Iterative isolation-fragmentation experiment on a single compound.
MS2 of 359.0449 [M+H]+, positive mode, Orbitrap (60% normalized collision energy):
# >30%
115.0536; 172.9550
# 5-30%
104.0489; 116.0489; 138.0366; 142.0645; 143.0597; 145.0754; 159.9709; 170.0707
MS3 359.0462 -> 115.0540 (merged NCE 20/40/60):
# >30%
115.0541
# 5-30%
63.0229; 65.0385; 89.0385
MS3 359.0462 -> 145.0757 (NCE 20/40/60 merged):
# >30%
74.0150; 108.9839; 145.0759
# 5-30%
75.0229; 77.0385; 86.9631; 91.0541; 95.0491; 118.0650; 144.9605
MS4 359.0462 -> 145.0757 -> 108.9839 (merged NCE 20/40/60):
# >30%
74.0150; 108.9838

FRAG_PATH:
C17H13Cl2N4O+ -(C8H4Cl2N2O)-> C9H9N2+
Formula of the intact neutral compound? C17H12Cl2N4O. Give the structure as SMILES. O=C(NN=Cc1cn[nH]c1-c1ccccc1)c1ccc(Cl)cc1Cl.
